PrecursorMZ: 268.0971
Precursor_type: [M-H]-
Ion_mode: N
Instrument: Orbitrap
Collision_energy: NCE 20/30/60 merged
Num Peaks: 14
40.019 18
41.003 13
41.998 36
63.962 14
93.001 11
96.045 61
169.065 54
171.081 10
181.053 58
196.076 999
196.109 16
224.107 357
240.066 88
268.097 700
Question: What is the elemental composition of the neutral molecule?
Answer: C16H15NO3
Question: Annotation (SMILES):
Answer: O=C(NC1(C(=O)O)CCC1)c1ccc2ccccc2c1
